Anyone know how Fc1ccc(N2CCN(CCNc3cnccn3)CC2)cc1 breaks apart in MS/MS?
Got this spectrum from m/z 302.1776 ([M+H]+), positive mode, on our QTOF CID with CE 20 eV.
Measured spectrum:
Abundant (>30%)	122.072 302.178
Less abundant (5-30%)	207.130
CCS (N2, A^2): 172.9
